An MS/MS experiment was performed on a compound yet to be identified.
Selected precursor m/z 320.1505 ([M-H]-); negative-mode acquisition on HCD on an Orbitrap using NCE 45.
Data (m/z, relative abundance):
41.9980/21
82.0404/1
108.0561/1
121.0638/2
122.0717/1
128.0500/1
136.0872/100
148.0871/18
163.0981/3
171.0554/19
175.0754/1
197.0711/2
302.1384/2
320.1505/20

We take [M-H]-, so the intact neutral weighs 320.1505 + 1.0073 = 321.1578 Da.
A 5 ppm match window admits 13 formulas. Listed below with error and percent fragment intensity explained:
C13H19F4N5 +0.4 ppm, 73%
C10H23N7O3S -1.7 ppm, 86%
C18H19N5O -3.7 ppm, 99%
C11H24N5O4P +3.7 ppm, 86%
C10H21ClFN9 -4.6 ppm, 85%
Best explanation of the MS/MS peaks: C18H19N5O (-3.7 ppm, RDBE 12).
The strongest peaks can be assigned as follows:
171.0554 C10H7N2O-, loss of C8H11N3
148.0871 C8H10N3-, loss of C10H8N2O
136.0872 C7H10N3-, loss of C11H8N2O
41.9980 CNO-, loss of C17H18N4; cyanate
Parts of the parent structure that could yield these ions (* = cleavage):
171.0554 *N(*)C(=O)c1ccc2ncccc2c1
148.0871 *CCC(CC*)c1n[nH]c(C)n1
Here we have 6-[4-(5-METHYL-4H-1,2,4-TRIAZOL-3-YL)PIPERIDINE-1-CARBONYL]QUINOLINE, C18H19N5O, whose SMILES is Cc1nc(C2CCN(C(=O)c3ccc4ncccc4c3)CC2)n[nH]1.
